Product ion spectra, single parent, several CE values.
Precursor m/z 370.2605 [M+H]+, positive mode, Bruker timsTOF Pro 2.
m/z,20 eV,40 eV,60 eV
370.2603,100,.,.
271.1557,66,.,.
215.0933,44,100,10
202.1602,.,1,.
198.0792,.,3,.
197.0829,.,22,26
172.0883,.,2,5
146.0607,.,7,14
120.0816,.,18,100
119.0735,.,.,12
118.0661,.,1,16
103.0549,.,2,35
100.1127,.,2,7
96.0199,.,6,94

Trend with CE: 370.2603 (C21H32N5O+) dominant early, 120.0816 (C8H10N+) dominant late.
Q: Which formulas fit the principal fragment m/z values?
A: 271.1557 C15H19N4O+, 215.0933 C11H11N4O+, 197.0829 C11H9N4+, 146.0607 C9H8NO+, 120.0816 C8H10N+, 119.0735 C8H9N+, 118.0661 C8H8N+, 103.0549 C8H7+
Q: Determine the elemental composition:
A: C21H31N5O
Q: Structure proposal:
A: CC1CCN(C(CNC(=O)c2ncn(C(C)(C)C)n2)c2ccccc2)CC1
